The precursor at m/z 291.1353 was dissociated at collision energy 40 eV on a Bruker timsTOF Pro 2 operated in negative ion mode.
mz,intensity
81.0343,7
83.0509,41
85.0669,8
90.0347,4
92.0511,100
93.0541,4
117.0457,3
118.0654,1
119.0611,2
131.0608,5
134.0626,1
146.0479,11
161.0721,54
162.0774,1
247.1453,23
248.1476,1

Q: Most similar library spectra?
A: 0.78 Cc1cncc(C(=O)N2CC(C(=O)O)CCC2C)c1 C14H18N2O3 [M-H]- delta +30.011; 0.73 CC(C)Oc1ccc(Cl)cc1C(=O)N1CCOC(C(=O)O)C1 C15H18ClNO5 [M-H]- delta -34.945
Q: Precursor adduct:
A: [M-H]-
Q: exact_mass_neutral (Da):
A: 292.1423
Q: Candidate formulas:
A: C15H20N2O4 (+0.9 ppm), C14H25ClO4 (-5.3 ppm), C16H21FN2S (+5.6 ppm); 23 CHNOPSFCl formulas within 10 ppm
Q: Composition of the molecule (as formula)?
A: C15H20N2O4
Q: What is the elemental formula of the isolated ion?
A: C15H19N2O4-
Q: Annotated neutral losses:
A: CO2 (carbon dioxide) to 247.1453
Q: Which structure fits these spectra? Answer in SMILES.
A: c1cc(C(=O)NCCOC2CCCC2)nc(C)c1C(=O)O
